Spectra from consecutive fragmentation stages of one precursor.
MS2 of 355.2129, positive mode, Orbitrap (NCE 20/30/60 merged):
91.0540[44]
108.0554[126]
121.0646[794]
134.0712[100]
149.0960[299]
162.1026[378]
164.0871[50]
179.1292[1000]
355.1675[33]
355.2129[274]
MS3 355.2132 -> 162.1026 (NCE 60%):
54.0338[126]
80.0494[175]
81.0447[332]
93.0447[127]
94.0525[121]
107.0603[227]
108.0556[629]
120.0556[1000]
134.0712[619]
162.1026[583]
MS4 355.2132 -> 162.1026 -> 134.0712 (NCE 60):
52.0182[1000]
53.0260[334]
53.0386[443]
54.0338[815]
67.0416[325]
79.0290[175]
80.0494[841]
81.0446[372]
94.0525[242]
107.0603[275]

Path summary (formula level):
C20H27N4O2+ -(C11H15NO2)-> C9H12N3+ -(C2H4)-> C7H8N3+
Adduct: [M+H]+
Formula: C20H26N4O2
Smiles: CCC(C(=O)NC1CCCN(c2cccnn2)C1)c1ccc(OC)cc1
